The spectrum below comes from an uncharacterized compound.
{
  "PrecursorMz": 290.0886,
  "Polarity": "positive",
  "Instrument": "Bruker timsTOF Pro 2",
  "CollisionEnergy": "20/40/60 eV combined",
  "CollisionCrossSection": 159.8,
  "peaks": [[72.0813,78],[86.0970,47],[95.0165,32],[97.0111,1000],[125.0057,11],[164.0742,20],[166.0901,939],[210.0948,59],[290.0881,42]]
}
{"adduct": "[M+H]+", "neutral_mass": "289.0806", "precursor_ion": "C12H20NO3S2+", "fragments": "210.0948 C11H16NOS+, 166.0901 C6H16NO2S+, 97.0111 C5H5S+, 86.0970 C5H12N+, 72.0813 C4H10N+", "formula": "C12H19NO3S2", "rdbe": "4", "groups": "amide; thiophene", "smiles": "CCN(C(=O)Cc1cccs1)C(C)CS(C)(=O)=O"}
